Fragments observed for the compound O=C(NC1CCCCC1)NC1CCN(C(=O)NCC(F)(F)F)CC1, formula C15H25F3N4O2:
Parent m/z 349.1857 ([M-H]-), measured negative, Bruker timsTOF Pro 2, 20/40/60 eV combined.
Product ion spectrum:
224.1011|100 (C8H13F3N3O-)
224.1772|90 (C12H22N3O-)
349.1868|45 (C15H24F3N4O2-)
329.1804|26 (C15H23F2N4O2-)
103.9961|18
204.0951|10 (C8H12F2N3O-)
125.0740|4
124.0017|3 (C3HF3NO-)
